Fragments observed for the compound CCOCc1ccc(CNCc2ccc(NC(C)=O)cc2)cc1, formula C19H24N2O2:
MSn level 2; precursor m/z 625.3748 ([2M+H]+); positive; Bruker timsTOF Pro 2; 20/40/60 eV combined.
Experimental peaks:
106.066 : 519 "C7H8N+"
127.113 : 288
144.139 : 417
148.075 : 999 "C9H10NO+"
